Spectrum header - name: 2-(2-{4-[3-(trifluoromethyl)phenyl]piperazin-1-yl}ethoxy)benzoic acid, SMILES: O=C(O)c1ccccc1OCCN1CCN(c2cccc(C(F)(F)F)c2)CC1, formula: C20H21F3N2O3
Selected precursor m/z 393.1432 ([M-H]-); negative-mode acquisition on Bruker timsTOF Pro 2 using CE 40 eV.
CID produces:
|| m/z || RelativeIntensity ||
|| 229.095 || 7 ||
|| 186.054 || 4 ||
|| 174.053 || 17 ||
|| 160.040 || 5 ||
|| 145.026 || 2 ||
|| 93.035 || 100 ||
